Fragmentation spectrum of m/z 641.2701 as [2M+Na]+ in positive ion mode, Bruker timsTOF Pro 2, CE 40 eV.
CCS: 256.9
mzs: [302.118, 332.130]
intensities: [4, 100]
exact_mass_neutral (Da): 309.1399
What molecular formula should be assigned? C16H23NO3S
Top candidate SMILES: Cc1cc(C(=O)N(CC2CCOCC2)C2COC2)c(C)s1
What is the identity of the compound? 2,5-dimethyl-N-[(oxan-4-yl)methyl]-N-(oxetan-3-yl)thiophene-3-carboxamide
